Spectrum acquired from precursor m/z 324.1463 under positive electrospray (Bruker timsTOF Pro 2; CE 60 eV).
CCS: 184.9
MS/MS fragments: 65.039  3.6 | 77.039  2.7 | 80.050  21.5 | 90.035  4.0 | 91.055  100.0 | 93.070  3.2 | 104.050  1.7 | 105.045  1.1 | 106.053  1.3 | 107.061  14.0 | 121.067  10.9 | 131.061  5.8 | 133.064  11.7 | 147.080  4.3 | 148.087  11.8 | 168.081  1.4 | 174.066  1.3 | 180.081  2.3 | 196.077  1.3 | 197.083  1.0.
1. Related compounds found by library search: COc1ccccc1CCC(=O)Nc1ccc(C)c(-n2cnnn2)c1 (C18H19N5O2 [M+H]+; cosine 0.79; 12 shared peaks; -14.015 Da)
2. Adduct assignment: [M+H]+
3. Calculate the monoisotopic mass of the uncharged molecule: 323.1382
4. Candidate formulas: C11H23Cl2N7 (-0.5 ppm), C17H17N5O2 (+2.5 ppm), C16H22ClN3O2 (-3.2 ppm), C12H17F4N5O (+6.5 ppm), C22H17N3 (-10.0 ppm); 35 CHNOPSFCl formulas within 10 ppm
5. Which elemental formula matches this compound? C17H17N5O2
6. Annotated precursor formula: C17H18N5O2+
7. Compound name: 2-(2-methoxyphenyl)-N-[3-(5-methyl-1H-1,2,3,4-tetrazol-1-yl)phenyl]acetamide
8. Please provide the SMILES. COc1ccccc1CC(=O)Nc1cccc(-n2nnnc2C)c1
